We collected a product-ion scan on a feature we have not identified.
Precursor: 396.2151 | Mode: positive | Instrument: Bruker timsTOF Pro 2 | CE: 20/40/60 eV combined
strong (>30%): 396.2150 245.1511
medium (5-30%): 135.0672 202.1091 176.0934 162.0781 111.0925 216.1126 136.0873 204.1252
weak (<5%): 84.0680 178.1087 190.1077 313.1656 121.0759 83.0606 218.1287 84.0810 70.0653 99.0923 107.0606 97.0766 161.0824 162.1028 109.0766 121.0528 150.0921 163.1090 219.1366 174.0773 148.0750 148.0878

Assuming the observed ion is [M+H]+, M is 396.2151 - 1.0073 = 395.2078 Da.
Mass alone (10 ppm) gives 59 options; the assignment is C20H25N7O2, error +2.2 ppm, RDBE 12.
Explaining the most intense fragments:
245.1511 C12H17N6+, loss of C8H9NO2
216.1126 C12H14N3O+, loss of C8H12N4O
204.1252 C10H14N5+, loss of C10H12N2O2
202.1091 C10H12N5+, loss of C10H14N2O2
176.0934 C8H10N5+, loss of C12H16N2O2
162.0781 C7H8N5+, loss of C13H18N2O2
136.0873 C7H10N3+, loss of C13H16N4O2
135.0672 C6H7N4+, loss of C14H19N3O2
111.0925 C6H11N2+, loss of C14H15N5O2
Substructure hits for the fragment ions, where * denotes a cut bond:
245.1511 *C(C)N1CCN(c2ccc3nnc(C)n3n2)CC1
204.1252 *CCN(CC*)c1ccc2nnc(C)n2n1
202.1091 *CCN(CC*)c1ccc2nnc(C)n2n1
135.0672 *c1ccc2nnc(C)n2n1
The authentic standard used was N-(2-methoxyphenyl)-2-(4-{3-methyl-[1,2,4]triazolo[4,3-b]pyridazin-6-yl}piperazin-1-yl)propanamide, C20H25N7O2, SMILES COc1ccccc1NC(=O)C(C)N1CCN(c2ccc3nnc(C)n3n2)CC1.
